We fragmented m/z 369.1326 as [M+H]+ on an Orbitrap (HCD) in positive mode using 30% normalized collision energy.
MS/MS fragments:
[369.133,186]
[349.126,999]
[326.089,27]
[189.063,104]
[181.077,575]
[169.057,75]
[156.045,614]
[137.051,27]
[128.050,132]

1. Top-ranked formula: C17H16F4N4O
2. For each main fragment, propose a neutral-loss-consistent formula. 349.126 C17H16F3N4O+; 189.063 C8H8F3N2+; 181.077 C9H10FN2O+; 169.057 C8H7F2N2+
3. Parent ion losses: FH (hydrogen fluoride) to 349.126
4. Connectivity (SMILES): Cc1cnc(C(=O)N2CCN(c3ccc(C(F)(F)F)cn3)CC2)c(F)c1
